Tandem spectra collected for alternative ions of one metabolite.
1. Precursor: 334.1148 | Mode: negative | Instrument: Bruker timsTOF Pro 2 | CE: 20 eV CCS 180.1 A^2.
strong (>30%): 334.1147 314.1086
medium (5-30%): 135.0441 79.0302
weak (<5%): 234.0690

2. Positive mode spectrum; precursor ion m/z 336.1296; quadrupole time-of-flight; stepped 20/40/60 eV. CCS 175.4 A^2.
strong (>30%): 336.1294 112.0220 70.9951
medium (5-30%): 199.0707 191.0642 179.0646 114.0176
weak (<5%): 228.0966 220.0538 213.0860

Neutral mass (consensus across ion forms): 335.1221 from 334.1148 as [M-H]-; 335.1223 from 336.1296 as [M+H]+
{"formula": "C15H18FN5OS", "fragments": "from the [M+H]+ precursor, 199.0707 C9H12FN2S+, 191.0642 C10H11N2S+, 112.0220 C5H6NS+", "smiles": "c1cnncc1C(=O)NCC1CC(F)CN1Cc1csc(C)n1", "name": "N-{[(2S,4S)-4-fluoro-1-[(2-methyl-1,3-thiazol-4-yl)methyl]pyrrolidin-2-yl]methyl}pyridazine-4-carboxamide"}
